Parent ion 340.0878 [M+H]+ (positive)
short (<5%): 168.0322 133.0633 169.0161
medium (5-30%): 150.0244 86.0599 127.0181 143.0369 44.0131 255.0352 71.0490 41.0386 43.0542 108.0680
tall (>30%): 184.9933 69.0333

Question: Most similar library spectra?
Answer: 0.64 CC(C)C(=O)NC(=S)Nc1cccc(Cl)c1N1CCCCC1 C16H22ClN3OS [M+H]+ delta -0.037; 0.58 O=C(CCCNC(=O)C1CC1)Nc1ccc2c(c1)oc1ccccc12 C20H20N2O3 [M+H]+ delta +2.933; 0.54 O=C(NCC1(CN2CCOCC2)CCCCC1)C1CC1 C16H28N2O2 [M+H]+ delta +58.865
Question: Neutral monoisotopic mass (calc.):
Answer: 339.0808
Question: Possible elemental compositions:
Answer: C15H18ClN3O2S (-0.9 ppm), C10H15F2N5O4S (-2.2 ppm), C23H14ClN (-2.8 ppm), C9H18F4N3O2PS (+3.5 ppm), C16H13N5O2S (+4.5 ppm); 47 CHNOPSFCl formulas within 5 ppm
Question: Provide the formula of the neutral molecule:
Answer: C15H18ClN3O2S
Question: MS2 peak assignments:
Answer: 255.0352 C11H12ClN2OS+; 184.9933 C7H6ClN2S+; 150.0244 C7H6N2S+; 143.0369 C6H8ClN2+; 86.0599 C4H8NO+; 71.0490 C4H7O+; 69.0333 C4H5O+; 44.0131 CH2NO+
Question: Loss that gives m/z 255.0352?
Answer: C4H7NO
Question: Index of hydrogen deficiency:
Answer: 8
Question: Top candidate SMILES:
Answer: CCCC(=O)Nc1ccc(Cl)c(NC(=S)NC(=O)C2CC2)c1
Question: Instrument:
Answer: Orbitrap ID-X
Question: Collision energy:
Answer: NCE 60%
